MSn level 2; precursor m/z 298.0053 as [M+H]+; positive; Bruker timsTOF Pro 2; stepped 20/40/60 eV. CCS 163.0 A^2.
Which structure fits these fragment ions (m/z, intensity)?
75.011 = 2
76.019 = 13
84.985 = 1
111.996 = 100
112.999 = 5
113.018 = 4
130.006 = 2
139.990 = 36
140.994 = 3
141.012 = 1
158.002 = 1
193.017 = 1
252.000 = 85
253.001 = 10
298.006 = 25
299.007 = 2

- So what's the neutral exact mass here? 296.9975
- Which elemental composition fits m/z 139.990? C6H3ClNO+
- Which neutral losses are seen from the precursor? CH2O2 (formic acid (or H2O + CO)) to 252.000
- Write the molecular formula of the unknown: C11H8ClN3O3S
- What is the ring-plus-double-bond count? 9
- Proposed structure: O=C(O)Cc1csc(NC(=O)c2ccc(Cl)cn2)n1
- Compound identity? 2-[2-(5-chloropyridine-2-amido)-1,3-thiazol-4-yl]acetic acid
